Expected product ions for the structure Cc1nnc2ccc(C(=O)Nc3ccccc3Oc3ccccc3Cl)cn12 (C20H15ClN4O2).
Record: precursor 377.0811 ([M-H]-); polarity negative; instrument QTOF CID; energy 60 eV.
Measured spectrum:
91.0308 | 100 / 92.0383 | 4 / 103.0304 | 4 /
126.9967 | 21 / 127.0085 | 3 / 132.0571 | 68 /
134.0267 | 2 / 154.0666 | 5 / 215.0607 | 3 /
221.0820 | 2
